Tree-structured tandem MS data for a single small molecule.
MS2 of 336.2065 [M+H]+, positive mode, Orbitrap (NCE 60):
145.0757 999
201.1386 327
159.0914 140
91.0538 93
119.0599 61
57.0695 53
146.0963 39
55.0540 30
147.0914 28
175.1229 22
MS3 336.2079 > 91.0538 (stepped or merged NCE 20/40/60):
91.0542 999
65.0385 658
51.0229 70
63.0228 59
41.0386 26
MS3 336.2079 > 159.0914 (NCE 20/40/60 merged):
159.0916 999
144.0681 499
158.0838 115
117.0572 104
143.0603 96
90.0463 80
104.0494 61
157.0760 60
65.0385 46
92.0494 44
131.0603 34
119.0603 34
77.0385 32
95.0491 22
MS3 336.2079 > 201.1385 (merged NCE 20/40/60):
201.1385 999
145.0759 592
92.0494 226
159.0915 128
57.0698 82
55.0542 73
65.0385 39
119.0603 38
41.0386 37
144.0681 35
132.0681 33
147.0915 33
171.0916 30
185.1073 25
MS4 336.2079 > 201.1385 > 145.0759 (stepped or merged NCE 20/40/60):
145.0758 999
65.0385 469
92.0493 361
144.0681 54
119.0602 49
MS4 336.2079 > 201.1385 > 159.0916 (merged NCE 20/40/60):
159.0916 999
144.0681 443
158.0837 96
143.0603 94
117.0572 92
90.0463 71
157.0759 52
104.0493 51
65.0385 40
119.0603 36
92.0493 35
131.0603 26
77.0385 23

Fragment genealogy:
C21H26N3O+ -(C14H19N3O)-> C7H7+
C21H26N3O+ -(C11H15NO)-> C10H11N2+
C21H26N3O+ -(C8H9NO)-> C13H17N2+ -(C4H8)-> C9H9N2+
C21H26N3O+ -(C8H9NO)-> C13H17N2+ -(C3H6)-> C10H11N2+
Formula	C21H25N3O
Smiles	CC(C)Cn1c(C(C)NC(=O)Cc2ccccc2)nc2ccccc21
